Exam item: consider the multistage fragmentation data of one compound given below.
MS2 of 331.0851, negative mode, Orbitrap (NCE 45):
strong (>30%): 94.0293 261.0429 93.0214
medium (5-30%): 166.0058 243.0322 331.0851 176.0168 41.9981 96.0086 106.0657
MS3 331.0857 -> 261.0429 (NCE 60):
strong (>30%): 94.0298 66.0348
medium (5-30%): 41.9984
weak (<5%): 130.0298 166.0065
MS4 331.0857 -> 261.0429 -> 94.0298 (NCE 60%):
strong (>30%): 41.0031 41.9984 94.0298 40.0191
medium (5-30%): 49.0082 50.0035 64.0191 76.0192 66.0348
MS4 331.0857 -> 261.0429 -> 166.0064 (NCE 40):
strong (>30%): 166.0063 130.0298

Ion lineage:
C17H16ClN2O3- -(C4H6O)-> C13H10ClN2O2- -(C8H6ClNO)-> C5H4NO-
C17H16ClN2O3- -(C4H6O)-> C13H10ClN2O2- -(C5H5NO)-> C8H5ClNO-
- What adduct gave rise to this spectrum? [M-H]-
- Write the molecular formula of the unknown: C17H17ClN2O3
- Proposed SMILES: c1cc(C)c(NC(=O)c2ccnc(OC3CCOC3)c2)cc1Cl
